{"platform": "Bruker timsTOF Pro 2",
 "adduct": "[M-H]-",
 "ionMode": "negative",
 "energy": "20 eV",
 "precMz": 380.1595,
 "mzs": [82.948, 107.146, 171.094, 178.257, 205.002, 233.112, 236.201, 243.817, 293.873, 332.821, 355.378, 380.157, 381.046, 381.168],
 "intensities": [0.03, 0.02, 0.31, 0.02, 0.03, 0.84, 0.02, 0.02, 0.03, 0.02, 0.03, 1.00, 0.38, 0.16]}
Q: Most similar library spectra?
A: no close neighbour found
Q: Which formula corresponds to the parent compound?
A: C19H22F3N3O2
Q: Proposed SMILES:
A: CC(=O)NC(Cc1c[nH]c2cc(F)ccc12)C(=O)NC1CCC(F)(F)CC1
